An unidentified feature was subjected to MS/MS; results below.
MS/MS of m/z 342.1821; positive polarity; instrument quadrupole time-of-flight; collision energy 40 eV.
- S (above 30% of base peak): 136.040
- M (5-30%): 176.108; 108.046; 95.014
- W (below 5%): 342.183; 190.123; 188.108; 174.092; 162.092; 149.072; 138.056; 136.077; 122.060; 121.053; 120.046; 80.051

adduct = [M+H]+
formula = C19H23N3O3
groups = amide, methoxy, aniline nitrogen, benzene ring, pyridine, pyrrolidine
smiles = c1cc(OC)ncc1C(=O)NCC1CCN(c2ccccc2OC)C1
